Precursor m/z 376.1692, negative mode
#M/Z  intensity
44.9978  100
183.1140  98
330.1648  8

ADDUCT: [M+HCOO]-
NEUTRAL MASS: 331.1707
CANDIDATE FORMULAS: C15H23F2N3O3 (+0.8 ppm), C12H24F3N3O4 (-2.7 ppm), C18H22FN3O2 (+4.2 ppm); 18 CHNOPSFCl formulas within 5 ppm
FORMULA: C15H23F2N3O3
FRAGMENTS: 330.1648 C15H22F2N3O3-, 183.1140 C9H15N2O2-
RDBE: 5
GROUPS: amide, urea, pyrrolidine
SMILES: CNC(=O)C12CCOCC1CN(C(=O)NC1CCC(F)(F)C1)C2
INSTRUMENT: Orbitrap ID-X
COLLISION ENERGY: NCE 30%
